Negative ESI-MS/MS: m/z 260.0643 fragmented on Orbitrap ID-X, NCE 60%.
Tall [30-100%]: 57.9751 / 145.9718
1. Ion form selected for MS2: [M-H]-
2. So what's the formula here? C8H15N5OS2
3. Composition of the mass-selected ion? C8H14N5OS2-
4. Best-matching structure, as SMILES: CCN(CC)C(=O)CSc1n[nH]c(=S)n1N
